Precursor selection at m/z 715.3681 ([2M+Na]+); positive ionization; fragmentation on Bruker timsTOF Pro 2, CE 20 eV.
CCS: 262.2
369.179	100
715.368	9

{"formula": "C19H26N2O4", "precursor_ion": "C38H52N4NaO8+", "fragments": "369.179 C19H26N2NaO4+"}
